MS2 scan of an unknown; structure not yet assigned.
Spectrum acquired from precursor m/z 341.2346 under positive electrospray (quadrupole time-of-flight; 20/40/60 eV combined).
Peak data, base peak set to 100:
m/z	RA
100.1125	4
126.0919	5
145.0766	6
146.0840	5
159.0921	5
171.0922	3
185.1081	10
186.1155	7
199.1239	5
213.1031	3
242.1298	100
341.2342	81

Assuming [M+H]+, subtracting the adduct gives 341.2346 - 1.0073 = 340.2273 Da for the neutral.
10 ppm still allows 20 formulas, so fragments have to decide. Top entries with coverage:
C12H30ClFN8 +2.1 ppm, 70%
C20H28N4O +3.0 ppm, 100%
C10H26F2N10O +4.1 ppm, 92%
C12H32N6O3S +4.9 ppm, 68%
C20H28N4O accounts for the largest share of fragment intensity and is selected (+3.0 ppm, RDBE 9).
Fragments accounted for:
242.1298 C14H16N3O+, loss of C6H13N
199.1239 C13H15N2+, loss of C7H14N2O
186.1155 C12H14N2+, loss of C8H15N2O
185.1081 C12H13N2+, loss of C8H16N2O
159.0921 C10H11N2+, loss of C10H18N2O
145.0766 C9H9N2+, loss of C11H20N2O
126.0919 C7H12NO+, loss of C13H17N3
Assign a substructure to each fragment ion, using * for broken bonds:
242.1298 *C(=O)N1CCCC(c2nc3cc(C)ccc3[nH]2)C1
199.1239 *CCCC(C*)c1nc2cc(C)ccc2[nH]1
145.0766 *C(*)c1nc2cc(C)ccc2[nH]1
126.0919 *C(=O)N(C)C1CCCC1
The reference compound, Cc1ccc2[nH]c(C3CCCN(C(=O)N(C)C4CCCC4)C3)nc2c1, has the formula C20H28N4O.
